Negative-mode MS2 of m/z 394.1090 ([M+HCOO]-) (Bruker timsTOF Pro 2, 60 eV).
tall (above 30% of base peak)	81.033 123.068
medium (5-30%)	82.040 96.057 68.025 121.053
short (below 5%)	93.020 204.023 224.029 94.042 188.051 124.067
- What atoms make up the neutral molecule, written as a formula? C16H17ClFN5O
- Please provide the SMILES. O=C(NCC1(c2ccc(F)cc2Cl)CC1)N1CCn2ncnc2C1
